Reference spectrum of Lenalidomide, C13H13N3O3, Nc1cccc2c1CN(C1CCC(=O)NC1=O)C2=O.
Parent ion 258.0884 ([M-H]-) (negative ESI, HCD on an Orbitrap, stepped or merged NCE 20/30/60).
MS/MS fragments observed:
> (41.998,0.14) CNO-
> (70.029,0.13) C3H4NO-
> (159.056,0.12) C9H7N2O-
> (187.050,0.13) C10H7N2O2-
> (213.066,0.65) C12H9N2O2-
> (241.061,0.15) C13H9N2O3-
> (258.087,1.00) C13H12N3O3-
